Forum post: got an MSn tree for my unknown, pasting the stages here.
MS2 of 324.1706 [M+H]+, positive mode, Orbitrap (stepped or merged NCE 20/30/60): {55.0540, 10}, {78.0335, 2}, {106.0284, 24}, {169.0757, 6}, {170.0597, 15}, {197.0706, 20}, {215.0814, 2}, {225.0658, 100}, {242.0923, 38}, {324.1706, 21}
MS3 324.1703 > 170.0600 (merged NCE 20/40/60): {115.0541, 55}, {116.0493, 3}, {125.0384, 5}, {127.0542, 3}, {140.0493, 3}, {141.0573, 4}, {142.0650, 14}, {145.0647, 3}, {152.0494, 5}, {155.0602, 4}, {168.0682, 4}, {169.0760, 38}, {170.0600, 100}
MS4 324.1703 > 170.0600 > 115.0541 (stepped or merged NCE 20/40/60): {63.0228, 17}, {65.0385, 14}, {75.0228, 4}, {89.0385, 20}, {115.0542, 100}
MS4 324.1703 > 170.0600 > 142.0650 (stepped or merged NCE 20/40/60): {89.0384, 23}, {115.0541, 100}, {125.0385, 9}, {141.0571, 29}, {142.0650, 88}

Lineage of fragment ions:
C19H22N3O2+ -(C8H14N2O)-> C11H8NO+ -(C2HNO)-> C9H7+
C19H22N3O2+ -(C8H14N2O)-> C11H8NO+ -(CO)-> C10H8N+
State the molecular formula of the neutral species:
C19H21N3O2
Q: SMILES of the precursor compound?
O=C(Nc1cccc(C(=O)NC2CCCCC2)c1)c1cccnc1
